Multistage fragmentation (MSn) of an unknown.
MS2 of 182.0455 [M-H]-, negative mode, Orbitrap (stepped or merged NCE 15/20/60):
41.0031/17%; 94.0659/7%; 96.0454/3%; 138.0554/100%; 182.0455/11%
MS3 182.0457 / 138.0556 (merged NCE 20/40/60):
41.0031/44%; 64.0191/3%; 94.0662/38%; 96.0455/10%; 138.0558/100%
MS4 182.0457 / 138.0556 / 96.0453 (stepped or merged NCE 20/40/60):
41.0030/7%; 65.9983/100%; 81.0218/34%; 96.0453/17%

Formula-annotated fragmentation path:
C8H8NO4-, minus CO2 gives C7H8NO2-, minus C2H2O gives C5H6NO-
Identify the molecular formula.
C8H9NO4
Canonical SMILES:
Cc1cc(O)cc(=O)n1CC(=O)O
